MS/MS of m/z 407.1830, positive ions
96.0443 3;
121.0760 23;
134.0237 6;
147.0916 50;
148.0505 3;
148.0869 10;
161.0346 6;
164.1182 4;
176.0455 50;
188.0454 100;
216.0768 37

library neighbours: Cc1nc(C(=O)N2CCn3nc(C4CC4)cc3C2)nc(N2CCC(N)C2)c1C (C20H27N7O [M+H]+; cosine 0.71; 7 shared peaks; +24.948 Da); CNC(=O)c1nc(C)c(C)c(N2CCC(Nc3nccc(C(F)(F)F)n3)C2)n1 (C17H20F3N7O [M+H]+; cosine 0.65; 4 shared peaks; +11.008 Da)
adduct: [M+H]+
neutral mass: 406.1753
formula: C21H22N6O3
fragments: 188.0454 C9H6N3O2+, 176.0455 C8H6N3O2+, 147.0916 C9H11N2+
class: Piperazines
groups: amide, pyridine, piperazine, furan
smiles: O=C(CCCn1ncn2c(cc3occc32)c1=O)N1CCN(c2ccccn2)CC1
name: 7-{4-OXO-4-[4-(2-PYRIDYL)PIPERAZINO]BUTYL}FURO[2',3':4,5]PYRROLO[1,2-D][1,2,4]TRIAZIN-8(7H)-ONE
instrument: Orbitrap ID-X
collision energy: NCE 60
